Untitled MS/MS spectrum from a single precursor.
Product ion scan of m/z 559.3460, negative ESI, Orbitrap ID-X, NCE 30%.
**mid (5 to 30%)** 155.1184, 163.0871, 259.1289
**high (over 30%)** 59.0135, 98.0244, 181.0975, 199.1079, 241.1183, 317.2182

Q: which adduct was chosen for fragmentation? [M-H]-
Which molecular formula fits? C25H48N6O8
What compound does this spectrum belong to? deferoxamine
Structure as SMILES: C(CCCNC(=O)CCC(=O)N(O)CCCCCN)CN(O)C(=O)CCC(=O)NCCCCCN(O)C(C)=O
In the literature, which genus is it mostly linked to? Streptomyces
